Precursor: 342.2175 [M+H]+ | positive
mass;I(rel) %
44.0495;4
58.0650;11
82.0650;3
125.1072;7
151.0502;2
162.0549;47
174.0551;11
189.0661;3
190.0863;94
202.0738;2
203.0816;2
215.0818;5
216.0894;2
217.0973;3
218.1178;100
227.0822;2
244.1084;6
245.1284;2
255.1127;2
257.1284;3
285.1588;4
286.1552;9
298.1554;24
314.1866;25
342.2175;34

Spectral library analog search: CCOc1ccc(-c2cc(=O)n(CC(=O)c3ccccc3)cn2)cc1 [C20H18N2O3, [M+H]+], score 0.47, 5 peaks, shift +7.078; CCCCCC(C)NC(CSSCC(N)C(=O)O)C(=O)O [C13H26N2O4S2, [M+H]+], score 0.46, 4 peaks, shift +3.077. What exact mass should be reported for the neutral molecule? 341.2103. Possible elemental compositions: C20H27N3O2 (-0.3 ppm), C15H28ClN7 (+2.2 ppm), C15H30F3N3S (-3.0 ppm), C15H27F4N3O (+3.5 ppm), C13H24FN9O (+4.2 ppm); 13 CHNOPSFCl formulas within 5 ppm. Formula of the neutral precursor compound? C20H27N3O2. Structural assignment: c1c(OCC)c(OCC)cc2c(N3CC4CN(C)CC4C3)ccnc12. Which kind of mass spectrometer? Orbitrap ID-X. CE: 45% (normalized).
